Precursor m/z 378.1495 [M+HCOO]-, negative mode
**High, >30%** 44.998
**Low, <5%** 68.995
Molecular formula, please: C17H23N3O2S. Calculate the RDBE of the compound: 8. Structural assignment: NC(=O)NCC1CCCN(C(=O)C2CCSc3ccccc32)C1. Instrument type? Orbitrap ID-X. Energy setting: 60% (normalized).
